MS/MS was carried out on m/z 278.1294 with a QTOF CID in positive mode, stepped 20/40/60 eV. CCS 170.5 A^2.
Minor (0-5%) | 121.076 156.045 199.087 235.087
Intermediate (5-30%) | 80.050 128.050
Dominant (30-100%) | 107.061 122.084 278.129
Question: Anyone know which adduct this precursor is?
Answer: [M+H]+
Question: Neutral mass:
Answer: 277.1215
Question: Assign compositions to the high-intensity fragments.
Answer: 199.087 C12H11N2O+; 128.050 C9H6N+; 122.084 C7H10N2+; 107.061 C6H7N2+; 80.050 C5H6N+
Question: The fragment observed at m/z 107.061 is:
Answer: C6H7N2+
Question: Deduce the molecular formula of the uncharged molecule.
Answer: C17H15N3O
Question: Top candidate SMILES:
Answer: CN(Cc1ccncc1)C(=O)c1nccc2ccccc12
